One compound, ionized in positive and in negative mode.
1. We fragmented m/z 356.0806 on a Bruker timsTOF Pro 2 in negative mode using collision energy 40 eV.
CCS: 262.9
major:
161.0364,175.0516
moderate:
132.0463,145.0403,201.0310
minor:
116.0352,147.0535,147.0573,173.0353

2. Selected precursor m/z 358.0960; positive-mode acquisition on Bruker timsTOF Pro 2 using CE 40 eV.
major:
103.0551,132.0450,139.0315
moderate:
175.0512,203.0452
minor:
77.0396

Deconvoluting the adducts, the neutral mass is 357.0879 from 356.0806 as [M-H]-; 357.0887 from 358.0960 as [M+H]+.
What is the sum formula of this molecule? C18H16ClN3O3. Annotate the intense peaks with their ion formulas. from the [M-H]- precursor, 201.0310 C10H5N2O3-, 175.0516 C9H7N2O2-, 161.0364 C8H5N2O2-, 145.0403 C8H5N2O-, 132.0463 C8H6NO-. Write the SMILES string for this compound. CC(NC(=O)Cn1c(=O)[nH]c(=O)c2ccccc21)c1ccccc1Cl. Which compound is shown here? N-[(1R)-1-(2-chlorophenyl)ethyl]-2-(2,4-dioxo-1,2,3,4-tetrahydroquinazolin-1-yl)acetamide.
